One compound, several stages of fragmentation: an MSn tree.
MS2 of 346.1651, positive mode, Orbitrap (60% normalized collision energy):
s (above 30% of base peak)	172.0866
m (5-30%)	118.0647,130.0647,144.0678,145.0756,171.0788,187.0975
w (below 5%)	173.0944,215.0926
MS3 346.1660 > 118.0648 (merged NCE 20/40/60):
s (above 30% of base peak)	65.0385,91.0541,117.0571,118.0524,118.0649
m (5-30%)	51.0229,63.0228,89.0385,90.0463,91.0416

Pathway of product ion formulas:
C20H20N5O+ -(C12H12N4O)-> C8H8N+
{"adduct": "[M+H]+", "formula": "C20H19N5O", "smiles": "c1cc(-c2ccc(CNC(=O)Cn3ccc4ccccc43)cn2)n(C)n1"}
